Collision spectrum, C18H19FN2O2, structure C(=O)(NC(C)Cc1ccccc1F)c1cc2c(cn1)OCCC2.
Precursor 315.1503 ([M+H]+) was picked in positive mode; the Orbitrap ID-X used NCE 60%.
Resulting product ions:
79.054:9 109.045:32 152.071:100 161.071:3
